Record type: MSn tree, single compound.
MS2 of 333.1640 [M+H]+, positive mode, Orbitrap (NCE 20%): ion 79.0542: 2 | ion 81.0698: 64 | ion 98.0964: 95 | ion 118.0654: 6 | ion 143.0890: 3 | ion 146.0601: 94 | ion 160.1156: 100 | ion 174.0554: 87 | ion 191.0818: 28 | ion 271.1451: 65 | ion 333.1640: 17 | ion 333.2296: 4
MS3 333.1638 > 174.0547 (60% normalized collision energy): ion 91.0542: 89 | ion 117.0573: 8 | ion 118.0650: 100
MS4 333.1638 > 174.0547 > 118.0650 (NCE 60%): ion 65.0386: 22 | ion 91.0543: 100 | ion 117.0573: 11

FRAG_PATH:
C18H25N2O2S+ -(C8H17NS)-> C10H8NO2+ -(C2O2)-> C8H8N+
Question: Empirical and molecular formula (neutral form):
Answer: C18H24N2O2S
Question: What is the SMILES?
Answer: CCSC1CCCCN(C(=O)CN2C(=O)Cc3ccccc32)C1
